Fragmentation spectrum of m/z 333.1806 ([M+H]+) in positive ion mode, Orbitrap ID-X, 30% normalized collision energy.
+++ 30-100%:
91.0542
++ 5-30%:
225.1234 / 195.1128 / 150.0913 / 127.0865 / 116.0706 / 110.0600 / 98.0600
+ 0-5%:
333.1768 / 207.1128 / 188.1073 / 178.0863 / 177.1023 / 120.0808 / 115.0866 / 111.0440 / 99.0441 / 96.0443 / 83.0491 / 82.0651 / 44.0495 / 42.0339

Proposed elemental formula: C18H24N2O4. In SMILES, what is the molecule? NC(=O)CC1CN(C(=O)C2(OCc3ccccc3)CCOCC2)C1.
